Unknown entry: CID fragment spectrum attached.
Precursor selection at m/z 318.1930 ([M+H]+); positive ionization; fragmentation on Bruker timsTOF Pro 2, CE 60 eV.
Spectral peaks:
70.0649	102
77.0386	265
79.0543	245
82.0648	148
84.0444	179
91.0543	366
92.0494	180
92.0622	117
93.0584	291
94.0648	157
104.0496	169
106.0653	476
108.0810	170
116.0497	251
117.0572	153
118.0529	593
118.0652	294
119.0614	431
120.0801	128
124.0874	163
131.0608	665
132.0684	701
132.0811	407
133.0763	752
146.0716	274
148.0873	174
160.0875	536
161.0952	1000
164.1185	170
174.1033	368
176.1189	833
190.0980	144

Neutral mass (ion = [M+H]+): 318.1930 - 1.0073 = 317.1857 Da.
Exam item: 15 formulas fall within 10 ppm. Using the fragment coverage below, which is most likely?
C16H23N5O2 +1.7 ppm, 100%
C14H22F3N5 +9.4 ppm, 79%
C11H21F2N9 -9.7 ppm, 79%
The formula C16H23N5O2 best accounts for the observed fragments, at +1.7 ppm and RDBE 8.
Main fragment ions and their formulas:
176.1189 C10H14N3+, loss of C6H10N2O2
133.0763 C8H9N2+, loss of C8H15N3O2
132.0684 C8H8N2+, loss of C8H16N3O2
131.0608 C8H7N2+, loss of C8H17N3O2
118.0529 C7H6N2+, loss of C9H18N3O2
Parts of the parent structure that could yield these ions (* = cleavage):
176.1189 *CCCC(*)c1ccc(N(C)C)nn1
Taken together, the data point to 1-(3-{2-[6-(dimethylamino)pyridazin-3-yl]pyrrolidine-1-carbonyl}azetidin-1-yl)ethan-1-one (C16H23N5O2; CC(=O)N1CC(C(=O)N2CCCC2c2ccc(N(C)C)nn2)C1).
